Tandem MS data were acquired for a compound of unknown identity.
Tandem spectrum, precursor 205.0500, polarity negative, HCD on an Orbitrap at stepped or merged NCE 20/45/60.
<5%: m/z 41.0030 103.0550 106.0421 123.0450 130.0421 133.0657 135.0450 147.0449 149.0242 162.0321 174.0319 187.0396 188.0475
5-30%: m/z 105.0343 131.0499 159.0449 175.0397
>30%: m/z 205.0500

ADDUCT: [M-H]-
NEUTRAL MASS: 206.0579
PRECURSOR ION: C11H9O4-
FORMULA: C11H10O4
RDBE: 7
SMILES: c1c(CO)oc(=O)c2cc(O)cc(C)c12
